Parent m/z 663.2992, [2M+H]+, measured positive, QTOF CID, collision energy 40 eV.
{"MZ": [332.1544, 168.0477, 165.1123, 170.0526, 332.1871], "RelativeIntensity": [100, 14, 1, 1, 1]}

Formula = C16H21N5OS
Smiles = CCCc1nc(C)c(C(=O)N2CCN(c3ncccn3)CC2)s1
